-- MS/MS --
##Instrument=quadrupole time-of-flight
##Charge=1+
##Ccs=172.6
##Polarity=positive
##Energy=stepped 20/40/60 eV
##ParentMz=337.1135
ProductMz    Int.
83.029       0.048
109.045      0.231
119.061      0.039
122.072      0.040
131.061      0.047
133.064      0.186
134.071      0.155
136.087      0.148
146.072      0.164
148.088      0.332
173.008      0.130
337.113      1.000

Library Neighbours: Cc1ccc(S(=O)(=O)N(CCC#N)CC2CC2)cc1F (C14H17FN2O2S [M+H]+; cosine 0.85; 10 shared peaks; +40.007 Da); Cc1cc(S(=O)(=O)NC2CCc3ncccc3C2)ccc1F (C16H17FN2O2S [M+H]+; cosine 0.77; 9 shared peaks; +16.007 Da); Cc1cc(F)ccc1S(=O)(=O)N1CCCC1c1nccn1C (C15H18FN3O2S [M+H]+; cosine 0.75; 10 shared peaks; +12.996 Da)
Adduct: [M+H]+
Candidate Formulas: C7H19ClF2N8OS (+0.9 ppm), C15H17FN4O2S (+1.8 ppm), C9H20Cl2F2N6O (+5.5 ppm), C13H21ClN2O6 (-7.7 ppm), C17H20O5S (+9.2 ppm); 84 CHNOPSFCl formulas within 10 ppm
Formula: C15H17FN4O2S
Diagnostic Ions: 109.045 = fluorobenzyl
Rdbe: 9
Smiles: Cc1cccc(F)c1S(=O)(=O)N1CCCC1c1ccc(N)nn1
